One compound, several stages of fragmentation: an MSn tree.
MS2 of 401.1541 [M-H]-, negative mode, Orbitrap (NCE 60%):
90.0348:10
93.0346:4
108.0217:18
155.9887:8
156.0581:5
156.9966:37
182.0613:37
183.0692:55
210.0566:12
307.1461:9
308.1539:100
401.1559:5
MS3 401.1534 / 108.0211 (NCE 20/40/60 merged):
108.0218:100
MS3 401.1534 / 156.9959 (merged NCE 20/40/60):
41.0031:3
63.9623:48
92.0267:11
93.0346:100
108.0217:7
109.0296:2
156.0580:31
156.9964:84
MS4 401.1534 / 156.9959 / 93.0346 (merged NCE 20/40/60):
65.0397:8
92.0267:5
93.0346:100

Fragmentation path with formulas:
C21H25N2O4S-, minus C15H20N2O gives C6H5O3S-, minus O2S gives C6H5O-
What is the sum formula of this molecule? C21H26N2O4S. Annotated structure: c1cc(S(=O)(=O)Nc2ccccc2C(=O)NC2CCCCC2)ccc1OCC.
